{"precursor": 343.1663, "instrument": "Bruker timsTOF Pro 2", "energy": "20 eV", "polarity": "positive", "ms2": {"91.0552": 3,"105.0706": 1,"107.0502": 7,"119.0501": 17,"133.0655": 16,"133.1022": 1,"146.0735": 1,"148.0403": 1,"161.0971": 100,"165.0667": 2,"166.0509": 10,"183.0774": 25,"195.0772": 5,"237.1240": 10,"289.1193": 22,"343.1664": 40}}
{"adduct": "[M+H]+", "neutral_mass": "342.1580", "diagnostic_ions": "91.0552 = benzyl/tropylium", "formula": "C19H22N2O4", "rdbe": "10", "smiles": "O=C(NCc1ccccc1OC1CCC1)c1ncoc1C1CCCO1"}
